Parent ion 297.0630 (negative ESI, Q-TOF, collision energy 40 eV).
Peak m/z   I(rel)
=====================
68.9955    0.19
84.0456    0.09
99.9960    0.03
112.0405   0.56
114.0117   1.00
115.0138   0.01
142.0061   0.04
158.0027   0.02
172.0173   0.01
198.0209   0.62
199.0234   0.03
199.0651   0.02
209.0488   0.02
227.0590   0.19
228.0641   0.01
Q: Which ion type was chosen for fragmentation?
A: [M-H]-
Q: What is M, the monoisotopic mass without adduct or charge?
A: 298.0696
Q: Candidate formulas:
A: C14H18O3S2 (+1.8 ppm), C11H14ClF3N2O2 (+2.3 ppm), C6H14F4N4O3S (-6.7 ppm), C10H16ClFN2O5 (-9.7 ppm); 50 CHNOPSFCl formulas within 10 ppm
Q: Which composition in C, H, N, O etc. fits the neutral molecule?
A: C11H14ClF3N2O2
Q: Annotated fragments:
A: 198.0209 C8H7ClN2O2-; 114.0117 C5H5ClN-; 112.0405 C5H6NO2-
Q: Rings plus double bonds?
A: 4
Q: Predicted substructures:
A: amide; alcohol; trifluoromethyl; aryl chloride
Q: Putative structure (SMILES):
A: CCC(NC(=O)c1cc(Cl)cn1C)C(O)C(F)(F)F
